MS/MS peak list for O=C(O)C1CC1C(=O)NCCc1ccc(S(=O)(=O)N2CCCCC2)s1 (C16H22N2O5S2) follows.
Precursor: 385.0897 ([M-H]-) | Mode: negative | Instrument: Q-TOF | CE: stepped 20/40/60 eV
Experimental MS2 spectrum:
84.0455 / 11
128.0356 / 100
148.0444 / 12
385.0904 / 63
Collision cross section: 179.8
